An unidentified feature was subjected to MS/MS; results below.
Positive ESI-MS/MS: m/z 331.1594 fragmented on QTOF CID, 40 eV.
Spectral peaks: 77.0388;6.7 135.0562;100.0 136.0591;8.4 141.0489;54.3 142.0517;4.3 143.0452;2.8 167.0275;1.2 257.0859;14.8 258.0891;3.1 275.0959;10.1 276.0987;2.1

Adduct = [M+H]+
Neutral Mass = 330.1514
Precursor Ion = C17H23N4OS+
Fragments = 275.0959 C13H15N4OS+, 257.0859 C13H13N4S+, 141.0489 C6H9N2S+, 135.0562 C7H7N2O+
Neutral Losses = C4H8 (butene) to 275.0959
Formula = C17H22N4OS
Rdbe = 9
Groups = amide, pyrazole, thiazole
Smiles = CC(C)(C)n1nc(C(=O)Nc2nc3c(s2)CCC3)cc1C1CC1
